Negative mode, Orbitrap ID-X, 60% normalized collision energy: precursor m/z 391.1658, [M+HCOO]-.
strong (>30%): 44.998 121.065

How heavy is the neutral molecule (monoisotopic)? 346.1681
Which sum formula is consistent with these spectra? C22H22N2O2
Precursor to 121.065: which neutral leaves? C15H14N2O3
SMILES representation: Cc1ccc(OCc2ccc(C(=O)NCc3cccnc3)cc2)cc1C
